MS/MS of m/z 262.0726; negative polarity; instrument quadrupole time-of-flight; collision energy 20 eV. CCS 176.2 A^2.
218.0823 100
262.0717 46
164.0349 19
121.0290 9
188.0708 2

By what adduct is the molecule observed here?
[M-H]-
MONOISOTOPIC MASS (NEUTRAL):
263.0794
Possible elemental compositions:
C14H17NS2 (-1.4 ppm), C9H9F4N5 (+1.8 ppm), C13H13NO5 (+1.9 ppm), C14H9N5O (-3.2 ppm); 18 CHNOPSFCl formulas within 10 ppm
What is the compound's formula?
C13H13NO5
Which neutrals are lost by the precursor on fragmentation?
CO2 (carbon dioxide) to 218.0823
Contained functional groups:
carboxylic acid, amide, benzene ring, pyrrolidine
Tentative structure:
O=C(O)C1CCN(C(=O)c2ccc3c(c2)OCO3)C1
Chemical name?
1-(1,3-dioxaindane-5-carbonyl)pyrrolidine-3-carboxylic acid
